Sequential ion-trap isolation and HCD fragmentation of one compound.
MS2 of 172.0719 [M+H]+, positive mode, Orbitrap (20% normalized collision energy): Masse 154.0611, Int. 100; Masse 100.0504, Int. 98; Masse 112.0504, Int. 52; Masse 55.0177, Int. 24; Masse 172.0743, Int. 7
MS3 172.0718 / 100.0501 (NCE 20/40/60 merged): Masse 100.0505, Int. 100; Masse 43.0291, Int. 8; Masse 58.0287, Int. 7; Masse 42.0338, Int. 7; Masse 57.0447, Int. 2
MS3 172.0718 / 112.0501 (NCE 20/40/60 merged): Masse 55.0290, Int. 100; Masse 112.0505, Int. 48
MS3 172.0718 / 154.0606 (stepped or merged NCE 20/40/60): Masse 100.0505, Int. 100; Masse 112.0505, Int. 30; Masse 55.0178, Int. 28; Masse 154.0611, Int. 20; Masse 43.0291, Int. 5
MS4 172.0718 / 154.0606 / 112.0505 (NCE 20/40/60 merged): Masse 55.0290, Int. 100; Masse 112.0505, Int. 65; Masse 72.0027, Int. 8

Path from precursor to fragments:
C6H10N3O3+, minus C3H4O2 gives C3H6N3O+
C6H10N3O3+, minus C2H4O2 gives C4H6N3O+
C6H10N3O3+, minus H2O gives C6H8N3O2+, minus C2H2O gives C4H6N3O+
{"formula": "C6H9N3O3", "smiles": "Cn1cnn(CCC(=O)O)c1=O"}
